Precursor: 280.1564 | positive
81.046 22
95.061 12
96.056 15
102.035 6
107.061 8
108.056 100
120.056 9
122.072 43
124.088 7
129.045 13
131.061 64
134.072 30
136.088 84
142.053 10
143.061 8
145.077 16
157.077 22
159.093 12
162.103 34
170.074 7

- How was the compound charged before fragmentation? [M+H]+
- From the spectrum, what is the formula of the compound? C16H17N5
- Tentative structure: N#Cc1ccc(N2CCCN(c3cccnn3)CC2)cc1
- Instrument: Bruker timsTOF Pro 2
- Collision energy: 40 eV
- CCS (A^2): 163.1
